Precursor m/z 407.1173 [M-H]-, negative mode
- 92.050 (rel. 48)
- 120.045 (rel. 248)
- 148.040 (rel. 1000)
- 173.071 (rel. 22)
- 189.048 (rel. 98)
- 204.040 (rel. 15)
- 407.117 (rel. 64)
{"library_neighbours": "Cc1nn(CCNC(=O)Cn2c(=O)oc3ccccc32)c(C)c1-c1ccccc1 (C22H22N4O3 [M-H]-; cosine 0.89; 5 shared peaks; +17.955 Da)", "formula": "C21H20N4O3S", "precursor_ion": "C21H19N4O3S-", "fragments": "189.048 C10H9N2S-; 92.050 C6H6N-", "smiles": "O=C(Cn1c(=O)oc2ccccc21)NCCn1nc(-c2cccs2)cc1C1CC1", "instrument": "Orbitrap ID-X", "collision_energy": "NCE 30%"}
